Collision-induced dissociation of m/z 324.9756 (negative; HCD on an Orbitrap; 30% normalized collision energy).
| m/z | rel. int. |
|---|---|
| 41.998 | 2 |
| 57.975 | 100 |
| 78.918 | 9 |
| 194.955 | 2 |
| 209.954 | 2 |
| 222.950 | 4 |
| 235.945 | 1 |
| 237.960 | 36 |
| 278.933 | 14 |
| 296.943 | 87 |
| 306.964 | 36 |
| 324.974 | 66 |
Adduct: [M-H]-
Formula: C11H11BrN4OS
Diagnostic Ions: 78.918 = bromide; 41.998 = cyanate
Smiles: CCSc1nc(=O)c(-c2cc(Br)ccc2N)n[nH]1
